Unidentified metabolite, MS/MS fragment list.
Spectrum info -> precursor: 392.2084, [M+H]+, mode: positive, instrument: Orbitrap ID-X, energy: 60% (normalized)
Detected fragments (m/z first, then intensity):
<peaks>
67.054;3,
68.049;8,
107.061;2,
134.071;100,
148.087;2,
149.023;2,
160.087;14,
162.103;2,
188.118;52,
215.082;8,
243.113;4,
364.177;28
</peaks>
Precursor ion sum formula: C22H26N5O2+
Which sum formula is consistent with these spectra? C22H25N5O2
Anyone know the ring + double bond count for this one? 13
Functional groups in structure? imide; urea; benzene ring; piperidine; pyrimidine
In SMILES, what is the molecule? O=C1CN(C2CCN(c3cc(C4CCC4)ncn3)CC2)C(=O)N1c1ccccc1
Identify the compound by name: 1-[1-(6-cyclobutylpyrimidin-4-yl)piperidin-4-yl]-3-phenylimidazolidine-2,4-dione
